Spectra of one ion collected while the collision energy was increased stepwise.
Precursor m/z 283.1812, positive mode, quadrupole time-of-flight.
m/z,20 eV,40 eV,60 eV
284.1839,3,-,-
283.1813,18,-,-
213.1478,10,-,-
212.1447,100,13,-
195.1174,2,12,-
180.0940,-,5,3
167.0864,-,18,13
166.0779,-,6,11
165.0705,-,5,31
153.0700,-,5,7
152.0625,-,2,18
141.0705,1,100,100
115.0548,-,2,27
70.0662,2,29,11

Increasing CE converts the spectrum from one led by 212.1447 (C15H18N+) to one led by 141.0705 (C11H9+).
Question: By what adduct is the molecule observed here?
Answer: [M+H]+
Question: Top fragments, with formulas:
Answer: 212.1447 C15H18N+, 195.1174 C15H15+, 167.0864 C13H11+, 166.0779 C13H10+, 165.0705 C13H9+, 152.0625 C12H8+, 141.0705 C11H9+, 70.0662 C4H8N+
Question: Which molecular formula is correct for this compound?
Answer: C18H22N2O
Question: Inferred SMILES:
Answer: CC(N)C(=O)N1CCCC1Cc1ccc2ccccc2c1
